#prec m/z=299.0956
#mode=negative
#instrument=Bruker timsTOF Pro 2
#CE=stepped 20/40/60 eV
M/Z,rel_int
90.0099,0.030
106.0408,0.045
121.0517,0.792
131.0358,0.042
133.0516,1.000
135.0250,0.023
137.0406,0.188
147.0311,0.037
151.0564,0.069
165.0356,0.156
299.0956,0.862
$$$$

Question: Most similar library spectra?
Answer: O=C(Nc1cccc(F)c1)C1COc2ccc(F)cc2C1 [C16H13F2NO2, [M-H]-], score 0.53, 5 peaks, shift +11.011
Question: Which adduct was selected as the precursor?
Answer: [M-H]-
Question: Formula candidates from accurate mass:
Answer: C15H13FN4O2 (+2.1 ppm), C8H21N4O4PS (+2.5 ppm), C16H22Cl2O (-6.3 ppm); 42 CHNOPSFCl formulas within 10 ppm
Question: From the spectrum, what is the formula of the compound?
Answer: C15H13FN4O2
Question: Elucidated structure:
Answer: Cc1n[nH]c(NC(=O)C2COc3ccc(F)cc3C2)c1C#N
Question: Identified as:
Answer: N-(4-cyano-3-methyl-1H-pyrazol-5-yl)-6-fluoro-3,4-dihydro-2H-1-benzopyran-3-carboxamide
